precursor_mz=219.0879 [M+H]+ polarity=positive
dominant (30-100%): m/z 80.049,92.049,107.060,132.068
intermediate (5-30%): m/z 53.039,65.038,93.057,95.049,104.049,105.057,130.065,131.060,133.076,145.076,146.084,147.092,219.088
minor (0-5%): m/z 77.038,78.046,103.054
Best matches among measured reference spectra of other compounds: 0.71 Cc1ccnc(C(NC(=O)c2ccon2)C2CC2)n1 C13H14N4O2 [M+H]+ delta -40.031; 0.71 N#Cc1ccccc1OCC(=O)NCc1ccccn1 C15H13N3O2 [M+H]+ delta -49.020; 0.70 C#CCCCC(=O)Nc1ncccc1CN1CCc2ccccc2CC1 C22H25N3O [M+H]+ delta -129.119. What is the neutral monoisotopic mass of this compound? 218.0804. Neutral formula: C10H10N4O2. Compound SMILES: Cc1c(C(=O)O)nnn1Cc1ccncc1. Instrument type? Orbitrap ID-X, MSn scans merged into one pseudo-MS2. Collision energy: stepped or merged NCE 20/30/40/60.
